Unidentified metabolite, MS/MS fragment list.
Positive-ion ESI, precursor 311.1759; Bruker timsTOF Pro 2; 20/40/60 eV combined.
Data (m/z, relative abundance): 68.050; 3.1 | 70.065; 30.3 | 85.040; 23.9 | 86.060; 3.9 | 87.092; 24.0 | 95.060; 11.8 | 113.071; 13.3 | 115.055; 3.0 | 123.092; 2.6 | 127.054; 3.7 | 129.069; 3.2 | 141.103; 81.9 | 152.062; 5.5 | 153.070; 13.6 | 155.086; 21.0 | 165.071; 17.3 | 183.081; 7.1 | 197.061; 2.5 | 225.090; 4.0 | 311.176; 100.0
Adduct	[M+H]+
Neutral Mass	310.1681
Precursor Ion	C19H23N2O2+
Fragments	141.103 C7H13N2O+; 87.092 C4H11N2+; 70.065 C4H8N+
Diagnostic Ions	70.065 = pyrrolinium (proline/pyrrolidine immonium)
Formula	C19H22N2O2
Rdbe	10
Groups	amide, primary amine, benzene ring, pyrrolidine
Smiles	C(COc1ccccc1-c1ccccc1)C(=O)N1CCC(N)C1
